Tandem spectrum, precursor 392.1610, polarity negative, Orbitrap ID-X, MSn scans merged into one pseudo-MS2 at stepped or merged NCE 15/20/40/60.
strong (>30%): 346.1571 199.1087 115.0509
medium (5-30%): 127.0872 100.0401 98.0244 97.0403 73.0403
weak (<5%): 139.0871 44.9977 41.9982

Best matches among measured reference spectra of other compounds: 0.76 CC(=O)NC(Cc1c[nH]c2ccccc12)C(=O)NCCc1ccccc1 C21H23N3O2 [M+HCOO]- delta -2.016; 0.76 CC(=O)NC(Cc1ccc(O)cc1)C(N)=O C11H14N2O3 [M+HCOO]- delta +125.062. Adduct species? [M+HCOO]-. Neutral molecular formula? C18H22FN3O3. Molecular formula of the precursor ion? C19H23FN3O5-. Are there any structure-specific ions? 41.9982 = cyanate. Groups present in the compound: amide, alcohol, benzene ring, indole, pyrrolidine, aryl fluoride. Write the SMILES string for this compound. c12ccc(F)cc1[nH]cc2CC(NC(C)=O)C(=O)N1CCC(CO)C1.
